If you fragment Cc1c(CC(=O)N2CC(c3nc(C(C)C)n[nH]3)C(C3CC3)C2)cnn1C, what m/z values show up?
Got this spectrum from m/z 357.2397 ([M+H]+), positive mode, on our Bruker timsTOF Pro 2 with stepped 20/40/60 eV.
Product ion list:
109.076 0.39, 112.087 0.05, 192.150 0.22, 221.177 0.31, 357.241 1.00
Ion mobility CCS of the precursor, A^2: 182.9
